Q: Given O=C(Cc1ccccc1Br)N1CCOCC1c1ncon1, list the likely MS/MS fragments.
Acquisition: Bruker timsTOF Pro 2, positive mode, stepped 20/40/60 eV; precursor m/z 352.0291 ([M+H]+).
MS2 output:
mz,intensity,formula
86.060,999,C4H8NO+
89.038,78,C7H5+
90.047,166,C7H6+
156.077,834,C6H10N3O2+
168.965,842,C7H6Br+
284.012,38,
352.029,70,C14H15BrN3O3+
